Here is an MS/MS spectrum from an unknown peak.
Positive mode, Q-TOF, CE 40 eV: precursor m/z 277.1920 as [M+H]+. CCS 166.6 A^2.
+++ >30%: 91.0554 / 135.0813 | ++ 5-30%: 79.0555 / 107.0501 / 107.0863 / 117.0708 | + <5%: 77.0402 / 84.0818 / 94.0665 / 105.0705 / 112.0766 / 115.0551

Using [M+H]+, the arithmetic 277.1920 - 1.0073 gives 276.1847 Da for M.
Mass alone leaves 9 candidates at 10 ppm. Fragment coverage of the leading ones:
C16H24N2O2 +3.4 ppm, 56%
C11H25ClN6 +6.5 ppm, 11%
C9H21FN8O +9.0 ppm, 11%
In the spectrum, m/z 112.0766 is attributed to C6H10NO+ from C16H24N2O2, which C11H25ClN6 cannot reproduce.
The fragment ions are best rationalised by C16H24N2O2 (delta +3.4 ppm, RDBE 6).
Which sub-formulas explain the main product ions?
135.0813 C9H11O+, loss of C7H14N2O
117.0708 C9H9+, loss of C7H16N2O2
107.0863 C8H11+, loss of C8H14N2O2
107.0501 C7H7O+, loss of C9H18N2O
91.0554 C7H7+, loss of C9H18N2O2; benzyl/tropylium
Substructure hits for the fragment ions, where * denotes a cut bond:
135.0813 *Cc1ccccc1OCC
91.0554 *Cc1ccccc1*
This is 2-amino-N-[(2-ethoxyphenyl)methyl]-N-methylcyclopentane-1-carboxamide (C16H24N2O2): O(CC)c1ccccc1CN(C)C(=O)C1CCCC1N
